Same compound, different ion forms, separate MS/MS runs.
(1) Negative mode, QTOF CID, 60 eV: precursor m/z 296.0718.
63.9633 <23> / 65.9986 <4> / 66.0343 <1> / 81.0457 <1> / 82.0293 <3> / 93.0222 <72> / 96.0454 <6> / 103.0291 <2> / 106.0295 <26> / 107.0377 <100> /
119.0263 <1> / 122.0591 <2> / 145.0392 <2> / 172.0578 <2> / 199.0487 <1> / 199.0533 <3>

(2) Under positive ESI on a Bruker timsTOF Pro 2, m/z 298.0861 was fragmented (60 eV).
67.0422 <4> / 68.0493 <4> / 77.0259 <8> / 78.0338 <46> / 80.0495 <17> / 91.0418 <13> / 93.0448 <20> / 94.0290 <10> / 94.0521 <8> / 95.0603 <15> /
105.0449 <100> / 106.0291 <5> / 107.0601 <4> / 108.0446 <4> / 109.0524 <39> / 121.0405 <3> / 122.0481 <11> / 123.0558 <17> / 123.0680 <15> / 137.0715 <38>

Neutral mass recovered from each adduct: 297.0791 from 296.0718 as [M-H]-, 297.0788 from 298.0861 as [M+H]+.
Question: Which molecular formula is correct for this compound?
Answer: C12H15N3O4S
Question: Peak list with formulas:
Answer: from the [M-H]- precursor, 107.0377 C6H5NO-; 106.0295 C6H4NO-; 96.0454 C5H6NO-; 93.0222 C5H3NO-; 63.9633 O2S-
Question: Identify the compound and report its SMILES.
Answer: COc1cc(CNS(=O)(=O)c2c(C)noc2C)ccn1
Question: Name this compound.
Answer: N-[(2-methoxypyridin-4-yl)methyl]-3,5-dimethyl-1,2-oxazole-4-sulfonamide
